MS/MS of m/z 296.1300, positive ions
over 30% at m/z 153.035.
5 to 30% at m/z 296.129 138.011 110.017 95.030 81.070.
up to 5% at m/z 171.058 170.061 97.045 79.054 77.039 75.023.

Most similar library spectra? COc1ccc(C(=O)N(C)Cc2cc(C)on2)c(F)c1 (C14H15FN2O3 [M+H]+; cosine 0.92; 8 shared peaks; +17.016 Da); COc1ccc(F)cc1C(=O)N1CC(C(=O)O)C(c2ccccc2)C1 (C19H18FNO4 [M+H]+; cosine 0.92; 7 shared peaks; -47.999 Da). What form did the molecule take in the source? [M+H]+. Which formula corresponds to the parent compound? C15H18FNO4. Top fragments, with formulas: 170.061 C8H9FNO2+; 153.035 C8H6FO2+; 138.011 C7H3FO2+; 110.017 C6H3FO+; 97.045 C6H6F+; 95.030 C6H4F+; 81.070 C6H9+. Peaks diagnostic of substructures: 77.039 = phenyl. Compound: 4-(5-fluoro-2-methoxybenzamido)cyclohexane-1-carboxylic acid. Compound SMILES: COc1ccc(F)cc1C(=O)NC1CCC(C(=O)O)CC1. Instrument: Bruker timsTOF Pro 2. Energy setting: 20/40/60 eV combined. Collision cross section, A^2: 164.8.
